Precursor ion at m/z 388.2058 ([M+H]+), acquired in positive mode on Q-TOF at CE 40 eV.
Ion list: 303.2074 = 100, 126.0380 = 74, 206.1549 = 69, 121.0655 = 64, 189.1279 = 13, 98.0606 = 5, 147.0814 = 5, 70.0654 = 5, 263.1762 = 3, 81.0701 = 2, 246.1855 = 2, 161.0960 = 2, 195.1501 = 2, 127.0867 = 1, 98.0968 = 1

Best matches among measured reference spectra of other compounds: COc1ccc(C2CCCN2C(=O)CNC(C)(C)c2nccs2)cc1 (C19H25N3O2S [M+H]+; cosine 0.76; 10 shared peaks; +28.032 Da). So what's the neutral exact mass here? 387.1980. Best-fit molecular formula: C21H29N3O2S. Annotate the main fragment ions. 303.2074 C18H27N2O2+; 206.1549 C13H20NO+; 126.0380 C6H8NS+. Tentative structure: COc1ccc(C2CCCCCN2C(=O)CNC(C)(C)c2nccs2)cc1.
